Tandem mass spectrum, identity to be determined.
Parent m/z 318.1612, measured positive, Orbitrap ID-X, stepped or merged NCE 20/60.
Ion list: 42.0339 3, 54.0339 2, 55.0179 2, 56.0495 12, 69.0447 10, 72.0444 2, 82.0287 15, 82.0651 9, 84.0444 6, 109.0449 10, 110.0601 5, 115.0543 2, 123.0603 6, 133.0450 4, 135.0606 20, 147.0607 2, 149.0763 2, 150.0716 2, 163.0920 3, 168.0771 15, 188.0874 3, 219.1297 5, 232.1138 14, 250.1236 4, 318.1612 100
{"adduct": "[M+H]+", "formula": "C17H20FN3O2", "groups": "aniline nitrogen; benzene ring; piperidine; pyrimidine; aryl fluoride", "smiles": "Cn1c(N2CCC(c3cccc(F)c3)CC2)cc(=O)n(C)c1=O"}
